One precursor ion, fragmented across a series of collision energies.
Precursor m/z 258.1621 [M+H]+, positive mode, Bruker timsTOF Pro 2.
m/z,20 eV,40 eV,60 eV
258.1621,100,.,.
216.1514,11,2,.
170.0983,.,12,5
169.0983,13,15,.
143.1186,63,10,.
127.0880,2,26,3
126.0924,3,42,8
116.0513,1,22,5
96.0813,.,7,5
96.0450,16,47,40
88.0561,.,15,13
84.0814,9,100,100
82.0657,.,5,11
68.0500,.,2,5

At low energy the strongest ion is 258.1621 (C12H21FN3O2+), but at high energy 84.0814 (C5H10N+) outgrows it.
{"fragments": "216.1514 C10H19FN3O+, 170.0983 C9H13FNO+, 169.0983 C8H13N2O2+, 143.1186 C7H15N2O+, 127.0880 C6H11N2O+, 126.0924 C7H12NO+, 116.0513 C5H7FNO+, 88.0561 C4H7FN+", "formula": "C12H20FN3O2", "smiles": "O=C(C)NC1CCCN(C(=O)C2(F)CCNC2)C1", "name": "N-[1-(3-fluoropyrrolidine-3-carbonyl)piperidin-3-yl]acetamide"}
